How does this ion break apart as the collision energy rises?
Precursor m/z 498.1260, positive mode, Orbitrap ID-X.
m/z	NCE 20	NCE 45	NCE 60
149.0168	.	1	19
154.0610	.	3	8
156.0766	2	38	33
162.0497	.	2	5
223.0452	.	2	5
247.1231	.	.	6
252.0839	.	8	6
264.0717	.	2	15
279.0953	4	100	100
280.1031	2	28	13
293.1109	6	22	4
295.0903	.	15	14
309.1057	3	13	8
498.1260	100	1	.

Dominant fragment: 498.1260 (C23H24N5O4S2+) at low energy, 279.0953 (C17H15N2S+) at high energy.
{"adduct": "[M+H]+", "formula": "C23H23N5O4S2", "smiles": "CCc1ccc(-c2csc(Nc3ccc(S(=O)(=O)Nc4cc(OC)nc(OC)n4)cc3)n2)cc1"}
